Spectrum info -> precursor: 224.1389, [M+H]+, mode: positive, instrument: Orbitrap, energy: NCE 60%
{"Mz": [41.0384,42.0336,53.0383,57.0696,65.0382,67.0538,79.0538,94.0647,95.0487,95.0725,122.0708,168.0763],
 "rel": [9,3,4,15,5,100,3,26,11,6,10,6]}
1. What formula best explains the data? C11H17N3O2
2. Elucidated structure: CC(C)Cn1nnc2c1CC(C(=O)O)CC2
